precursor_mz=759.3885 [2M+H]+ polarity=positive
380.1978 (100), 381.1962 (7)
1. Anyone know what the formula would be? C22H25N3O3
2. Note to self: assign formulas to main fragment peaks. 380.1978 C22H26N3O3+
3. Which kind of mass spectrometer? Bruker timsTOF Pro 2
4. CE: 20 eV
5. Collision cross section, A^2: 267.0
